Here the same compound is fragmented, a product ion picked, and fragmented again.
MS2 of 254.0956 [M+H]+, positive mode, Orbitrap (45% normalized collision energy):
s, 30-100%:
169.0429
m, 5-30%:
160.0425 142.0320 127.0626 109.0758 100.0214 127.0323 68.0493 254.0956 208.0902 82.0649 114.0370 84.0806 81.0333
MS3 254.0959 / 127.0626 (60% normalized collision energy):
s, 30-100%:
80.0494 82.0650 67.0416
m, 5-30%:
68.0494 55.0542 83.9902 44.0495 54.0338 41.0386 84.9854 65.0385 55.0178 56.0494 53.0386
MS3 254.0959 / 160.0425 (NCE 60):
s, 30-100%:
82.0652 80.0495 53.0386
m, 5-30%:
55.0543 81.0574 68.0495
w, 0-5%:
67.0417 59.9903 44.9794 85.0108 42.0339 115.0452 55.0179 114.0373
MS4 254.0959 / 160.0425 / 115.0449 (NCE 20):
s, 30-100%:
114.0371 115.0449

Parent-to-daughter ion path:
C11H16N3O2S+, minus C5H7N2S gives C6H9NO2+
Formula	C11H15N3O2S
Smiles	O=C(O)C1CCCN(c2nc(C3CC3)ns2)C1
